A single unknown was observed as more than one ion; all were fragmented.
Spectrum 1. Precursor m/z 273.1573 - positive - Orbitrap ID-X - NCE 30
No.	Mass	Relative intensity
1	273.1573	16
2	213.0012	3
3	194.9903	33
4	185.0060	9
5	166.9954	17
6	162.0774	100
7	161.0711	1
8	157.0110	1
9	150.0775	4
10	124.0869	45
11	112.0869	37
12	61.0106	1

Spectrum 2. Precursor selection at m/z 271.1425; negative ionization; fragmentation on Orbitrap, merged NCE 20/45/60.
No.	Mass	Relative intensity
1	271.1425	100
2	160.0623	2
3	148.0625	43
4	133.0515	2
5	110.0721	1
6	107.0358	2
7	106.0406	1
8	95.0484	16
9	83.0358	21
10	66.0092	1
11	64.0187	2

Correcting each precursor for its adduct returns 272.1500 from 273.1573 as [M+H]+; 272.1498 from 271.1425 as [M-H]-.
Anyone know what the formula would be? C12H16N8
Q: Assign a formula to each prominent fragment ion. from the [M-H]- precursor, 148.0625 C6H6N5-, 95.0484 C4H5N3-
Canonical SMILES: n1nc(C)n(C)c1CCNc1cc(C)nc2ncnn12
